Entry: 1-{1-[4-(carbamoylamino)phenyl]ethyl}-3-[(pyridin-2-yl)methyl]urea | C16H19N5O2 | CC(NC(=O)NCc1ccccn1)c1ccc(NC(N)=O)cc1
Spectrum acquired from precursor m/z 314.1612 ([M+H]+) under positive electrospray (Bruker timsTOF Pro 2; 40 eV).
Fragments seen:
92.050	22	C6H6N+
94.078	2
109.076	28	C6H9N2+
119.072	2	C8H9N+
120.082	100	C8H10N+
121.090	3	C8H11N+
135.053	4
163.087	6	C9H11N2O+
163.096	3
